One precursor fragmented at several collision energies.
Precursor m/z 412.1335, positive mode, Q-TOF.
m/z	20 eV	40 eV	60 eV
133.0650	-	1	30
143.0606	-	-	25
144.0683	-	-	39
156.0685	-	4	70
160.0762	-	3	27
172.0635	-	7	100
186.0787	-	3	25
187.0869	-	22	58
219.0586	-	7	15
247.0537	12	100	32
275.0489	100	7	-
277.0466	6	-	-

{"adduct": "[M+H]+", "formula": "C21H21N3O4S", "smiles": "CCOc1ccc(NC(=O)CSc2nccn(-c3ccc(OC)cc3)c2=O)cc1"}
